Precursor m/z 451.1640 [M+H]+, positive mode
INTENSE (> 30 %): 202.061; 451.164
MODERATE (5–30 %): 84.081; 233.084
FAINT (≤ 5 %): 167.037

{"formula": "C23H23ClN6O2", "fragments": "233.084 C13H14ClN2+; 202.061 C10H8N3O2+; 84.081 C5H10N+", "class": "Triazoles", "smiles": "COc1ccc(-n2nccn2)c(C(=O)N2CCCC2(C)c2nc3c(C)c(Cl)ccc3[nH]2)c1", "name": "Nemorexant", "instrument": "Orbitrap ID-X", "collision_energy": "NCE 20"}
